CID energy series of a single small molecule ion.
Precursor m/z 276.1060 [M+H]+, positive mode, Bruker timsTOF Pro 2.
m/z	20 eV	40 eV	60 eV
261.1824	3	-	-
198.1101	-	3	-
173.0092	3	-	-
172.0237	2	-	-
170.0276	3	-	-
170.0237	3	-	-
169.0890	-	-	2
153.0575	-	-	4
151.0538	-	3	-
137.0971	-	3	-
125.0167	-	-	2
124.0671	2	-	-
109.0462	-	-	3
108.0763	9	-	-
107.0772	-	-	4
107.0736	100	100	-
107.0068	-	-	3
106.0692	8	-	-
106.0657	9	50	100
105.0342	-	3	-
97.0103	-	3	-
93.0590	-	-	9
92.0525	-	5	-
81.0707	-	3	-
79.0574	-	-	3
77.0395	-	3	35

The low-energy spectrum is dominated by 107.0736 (C7H9N+), the high-energy spectrum by 106.0657 (C7H8N+).
1. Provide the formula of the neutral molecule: C15H17NO2S
2. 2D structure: CCc1ccc(S(=O)(=O)N(C)c2ccccc2)cc1
